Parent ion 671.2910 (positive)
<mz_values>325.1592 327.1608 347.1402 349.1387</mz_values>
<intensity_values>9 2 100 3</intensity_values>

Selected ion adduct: [2M+Na]+
Formula: C16H24N2O3S
Which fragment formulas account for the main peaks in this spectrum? 347.1402 C16H24N2NaO3S+
Instrument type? Bruker timsTOF Pro 2
Energy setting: 20 eV
CCS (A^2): 256.3
